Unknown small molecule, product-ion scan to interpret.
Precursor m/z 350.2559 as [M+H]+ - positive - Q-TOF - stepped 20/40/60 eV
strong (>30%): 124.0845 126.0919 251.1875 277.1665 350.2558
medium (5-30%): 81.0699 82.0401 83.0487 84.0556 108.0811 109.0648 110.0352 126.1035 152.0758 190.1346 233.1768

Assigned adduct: [M+H]+. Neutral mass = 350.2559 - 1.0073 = 349.2486 Da.
Candidates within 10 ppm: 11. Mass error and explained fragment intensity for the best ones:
C16H36N3O3P -2.3 ppm, 78%
C18H31N5O2 +2.4 ppm, 98%
C16H30F3N5 +9.4 ppm, 88%
Most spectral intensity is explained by C18H31N5O2; it sits at +2.4 ppm with RDBE 6.
Candidate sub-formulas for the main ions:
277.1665 C14H21N4O2+, loss of C4H11N
251.1875 C13H23N4O+, loss of C5H9NO
126.1035 C6H12N3+, loss of C12H20N2O2
126.0919 C7H12NO+, loss of C11H20N4O
82.0401 C3H4N3+, loss of C15H28N2O2
Annotated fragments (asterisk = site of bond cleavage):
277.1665 *C(=O)N1CCCC(CC(=O)Nc2cnn(C(C)C)c2)C1
251.1875 *N1CCCC(CC(=O)Nc2cnn(C(C)C)c2)C1
126.1035 *Nc1cnn(C(C)C)c1
82.0401 *Nc1cnn(*)c1
On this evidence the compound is N-(2-methylpropyl)-3-({[1-(propan-2-yl)-1H-pyrazol-4-yl]carbamoyl}methyl)piperidine-1-carboxamide (C18H31N5O2), SMILES CC(C)CNC(=O)N1CCCC(CC(=O)Nc2cnn(C(C)C)c2)C1.
